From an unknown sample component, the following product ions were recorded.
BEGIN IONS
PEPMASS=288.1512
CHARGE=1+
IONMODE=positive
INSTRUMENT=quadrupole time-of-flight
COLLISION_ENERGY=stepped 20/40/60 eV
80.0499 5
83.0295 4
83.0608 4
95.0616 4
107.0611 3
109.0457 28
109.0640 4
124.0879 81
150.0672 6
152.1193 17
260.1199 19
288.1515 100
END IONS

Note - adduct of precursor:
[M+H]+
What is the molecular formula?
C16H18FN3O
Deduced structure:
Cn1nc(C2CCC2)cc1NC(=O)Cc1cccc(F)c1
